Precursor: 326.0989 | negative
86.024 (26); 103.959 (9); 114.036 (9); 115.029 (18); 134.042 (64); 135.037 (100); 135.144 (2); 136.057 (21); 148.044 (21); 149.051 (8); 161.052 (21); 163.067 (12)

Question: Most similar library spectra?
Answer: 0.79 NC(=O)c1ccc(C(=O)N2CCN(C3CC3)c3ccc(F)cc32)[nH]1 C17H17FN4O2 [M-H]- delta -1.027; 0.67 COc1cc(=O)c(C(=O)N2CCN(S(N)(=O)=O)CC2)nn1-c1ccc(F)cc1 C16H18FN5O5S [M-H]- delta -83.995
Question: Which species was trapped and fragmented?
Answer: [M-H]-
Question: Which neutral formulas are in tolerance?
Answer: C14H16ClF2N5 (-0.2 ppm), C15H22NO3PS (+1.1 ppm), C9H13F4N7O2 (-1.6 ppm), C8H17F4N3O6 (+2.5 ppm), C14H18FN3O3S (+2.7 ppm); 57 CHNOPSFCl formulas within 10 ppm
Question: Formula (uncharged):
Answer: C14H18FN3O3S
Question: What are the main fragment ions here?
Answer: 161.052 C9H6FN2-; 136.057 C8H7FN-; 134.042 C8H5FN-
Question: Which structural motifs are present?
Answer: amide; aniline nitrogen; sulfonamide; benzene ring; aryl fluoride
Question: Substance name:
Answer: 2-(4-cyclopropyl-7-fluoro-1,2,3,4-tetrahydroquinoxalin-1-yl)-N-methyl-2-oxoethane-1-sulfonamide
Question: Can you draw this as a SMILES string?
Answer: CNS(=O)(=O)CC(=O)N1CCN(C2CC2)c2ccc(F)cc21
Question: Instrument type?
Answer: Bruker timsTOF Pro 2
Question: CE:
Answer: 60 eV
Question: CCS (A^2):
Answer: 173.2
